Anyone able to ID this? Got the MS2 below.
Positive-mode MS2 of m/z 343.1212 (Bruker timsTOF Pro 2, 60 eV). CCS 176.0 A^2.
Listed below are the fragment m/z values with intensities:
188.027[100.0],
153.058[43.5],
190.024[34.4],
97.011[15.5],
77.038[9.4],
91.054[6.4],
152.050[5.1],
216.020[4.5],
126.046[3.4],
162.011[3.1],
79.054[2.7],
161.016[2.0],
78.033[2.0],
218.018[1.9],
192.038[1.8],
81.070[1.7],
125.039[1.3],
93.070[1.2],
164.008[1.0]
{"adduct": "[M+H]+", "formula": "C19H19ClN2O2", "smiles": "C(=O)(NCC1CC12CCOC2)c1cc(-c2ccccn2)ccc1Cl"}
